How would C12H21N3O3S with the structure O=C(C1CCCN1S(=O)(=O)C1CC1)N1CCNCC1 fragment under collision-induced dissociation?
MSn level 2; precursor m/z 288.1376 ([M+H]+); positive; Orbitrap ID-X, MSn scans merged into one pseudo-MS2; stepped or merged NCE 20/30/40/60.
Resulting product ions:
strong (>30%): 174.0585 [C7H12NO2S+] 288.1379 [C12H22N3O3S+]
medium (5-30%): 41.0386 [C3H5+] 70.0650 [C4H8N+] 110.0964 [C7H12N+]
weak (<5%): 68.0494 [C4H6N+] 87.0916 [C4H11N2+] 105.0005 [C3H5O2S+] 219.0800 [C8H15N2O3S+]
